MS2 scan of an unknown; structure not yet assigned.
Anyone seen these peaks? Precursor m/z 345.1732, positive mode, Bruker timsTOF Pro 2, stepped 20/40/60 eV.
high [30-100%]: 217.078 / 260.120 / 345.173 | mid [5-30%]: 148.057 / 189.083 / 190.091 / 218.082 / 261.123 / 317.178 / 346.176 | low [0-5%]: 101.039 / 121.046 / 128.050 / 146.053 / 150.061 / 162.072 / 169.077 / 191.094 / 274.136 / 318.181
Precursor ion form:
[M+H]+
Composition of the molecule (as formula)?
C18H21FN4O2
What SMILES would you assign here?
Cc1cc(C)n(-c2ccc(C(=O)N3CCNC(=O)C3(C)C)cc2F)n1
